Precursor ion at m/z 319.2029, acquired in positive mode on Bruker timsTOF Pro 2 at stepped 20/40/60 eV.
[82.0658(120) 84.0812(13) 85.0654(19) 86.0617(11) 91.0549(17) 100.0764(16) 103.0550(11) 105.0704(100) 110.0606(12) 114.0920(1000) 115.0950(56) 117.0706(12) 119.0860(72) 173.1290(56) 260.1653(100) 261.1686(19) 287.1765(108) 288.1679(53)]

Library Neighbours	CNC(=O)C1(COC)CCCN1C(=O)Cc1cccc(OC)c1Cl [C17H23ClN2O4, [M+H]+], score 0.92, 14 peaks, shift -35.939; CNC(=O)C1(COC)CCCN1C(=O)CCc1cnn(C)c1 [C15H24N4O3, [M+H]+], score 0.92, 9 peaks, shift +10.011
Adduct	[M+H]+
Neutral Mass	318.1943
Candidate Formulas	C16H23FN6 (-3.8 ppm), C18H26N2O3 (+4.0 ppm), C13H27ClN6O (+6.7 ppm); 19 CHNOPSFCl formulas within 10 ppm
Formula	C18H26N2O3
Fragments	287.1765 C17H23N2O2+, 260.1653 C16H22NO2+, 173.1290 C8H17N2O2+, 119.0860 C9H11+, 114.0920 C6H12NO+, 105.0704 C8H9+, 82.0658 C5H8N+
Neutral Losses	CH4O (methanol) to 287.1765
Smiles	CNC(=O)C1(COC)CCCN1C(=O)CCc1ccccc1C
